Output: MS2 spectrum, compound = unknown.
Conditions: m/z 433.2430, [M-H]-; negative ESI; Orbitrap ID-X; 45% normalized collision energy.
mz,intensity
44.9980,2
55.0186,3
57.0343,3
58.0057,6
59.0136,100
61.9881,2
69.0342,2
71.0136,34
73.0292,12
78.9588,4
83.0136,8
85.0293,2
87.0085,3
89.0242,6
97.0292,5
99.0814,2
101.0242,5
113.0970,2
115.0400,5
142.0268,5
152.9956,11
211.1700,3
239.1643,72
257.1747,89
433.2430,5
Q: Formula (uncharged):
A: C21H38O9
Q: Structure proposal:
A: COCC1OC(OC(CCCCCC(C)=O)CCCCCC(=O)O)C(O)C(O)C1O
